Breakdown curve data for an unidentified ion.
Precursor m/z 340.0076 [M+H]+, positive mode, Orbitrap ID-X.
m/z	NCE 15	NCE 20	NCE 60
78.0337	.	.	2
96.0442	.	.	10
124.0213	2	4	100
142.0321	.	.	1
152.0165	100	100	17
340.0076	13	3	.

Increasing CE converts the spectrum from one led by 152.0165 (C7H6NOS+) to one led by 124.0213 (C6H6NS+).
Question: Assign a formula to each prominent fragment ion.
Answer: 152.0165 C7H6NOS+, 124.0213 C6H6NS+
Question: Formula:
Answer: C14H11Cl2N3OS
Question: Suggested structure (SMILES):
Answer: O=C(CSc1ccccn1)NN=Cc1ccc(Cl)c(Cl)c1
